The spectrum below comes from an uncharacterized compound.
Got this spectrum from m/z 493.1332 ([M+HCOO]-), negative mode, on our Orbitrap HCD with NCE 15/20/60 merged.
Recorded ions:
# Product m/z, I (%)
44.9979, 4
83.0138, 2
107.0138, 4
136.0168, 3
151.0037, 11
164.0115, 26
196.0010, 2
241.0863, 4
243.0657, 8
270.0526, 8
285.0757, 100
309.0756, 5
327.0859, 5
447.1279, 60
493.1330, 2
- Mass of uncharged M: 448.1369
- Molecular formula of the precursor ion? C23H25O12-
- Main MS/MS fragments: 447.1279 C22H23O10-; 327.0859 C18H15O6-; 309.0756 C18H13O5-; 285.0757 C16H13O5-; 270.0526 C15H10O5-; 243.0657 C14H11O4-; 164.0115 C8H4O4-; 151.0037 C7H3O4-
- Assign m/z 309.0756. C18H13O5-
- Neutral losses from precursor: CH2O2 (formic acid from the adduct) to 447.1279
- Based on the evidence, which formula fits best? C22H24O10
- Determine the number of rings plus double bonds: 11
- What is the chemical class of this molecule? Phenylpropanoids and polyketides > Flavonoids > Flavonoid glycosides
- Predicted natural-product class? Shikimates and Phenylpropanoids / Flavonoids / Flavanones
- Predicted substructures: ketone, phenol, alcohol, methoxy, glycoside, benzene ring
- Any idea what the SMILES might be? c1c(OC2OC(CO)C(O)C(O)C2O)cc2c(c1O)C(=O)CC(c1ccc(OC)cc1)O2
- Give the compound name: Isosakuranin
- It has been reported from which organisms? Prunus verecunda, Prunus leveilleana and 2 more
